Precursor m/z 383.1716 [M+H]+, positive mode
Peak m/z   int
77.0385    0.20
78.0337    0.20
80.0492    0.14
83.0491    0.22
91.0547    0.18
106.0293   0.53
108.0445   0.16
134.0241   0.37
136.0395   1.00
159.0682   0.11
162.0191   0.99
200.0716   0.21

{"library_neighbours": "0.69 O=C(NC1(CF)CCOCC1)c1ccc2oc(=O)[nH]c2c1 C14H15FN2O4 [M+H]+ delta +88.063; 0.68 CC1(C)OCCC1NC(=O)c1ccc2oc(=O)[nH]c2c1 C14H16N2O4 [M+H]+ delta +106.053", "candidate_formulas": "C20H22N4O4 (+0.6 ppm), C17H28F2O5S (+4.6 ppm), C18H19FN8O (-5.9 ppm); 91 CHNOPSFCl formulas within 10 ppm", "formula": "C20H22N4O4", "smiles": "C#CCCC1(CCNC(=O)c2ccc(N3C(=O)CC(C)(C)C3=O)cc2O)N=N1", "instrument": "Bruker timsTOF Pro 2", "collision_energy": "60 eV", "ccs": "197.1"}
